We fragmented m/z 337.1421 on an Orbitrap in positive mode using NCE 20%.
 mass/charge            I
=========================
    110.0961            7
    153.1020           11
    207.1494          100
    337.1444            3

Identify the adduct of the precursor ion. [M+H]+
So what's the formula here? C16H21ClN4O2
Output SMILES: O=C1C(N2CCC(Oc3ncc(Cl)cn3)CC2)CCN1C1CC1
